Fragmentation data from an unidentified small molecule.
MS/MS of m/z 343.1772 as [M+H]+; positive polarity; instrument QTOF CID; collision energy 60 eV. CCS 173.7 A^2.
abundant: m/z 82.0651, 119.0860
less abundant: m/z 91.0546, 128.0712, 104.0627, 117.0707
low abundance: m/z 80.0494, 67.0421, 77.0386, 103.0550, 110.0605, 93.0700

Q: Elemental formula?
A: C18H22N4O3
Q: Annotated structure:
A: CCc1cccc(CC(=O)NC2CC(C(=O)O)CC2n2ccnn2)c1
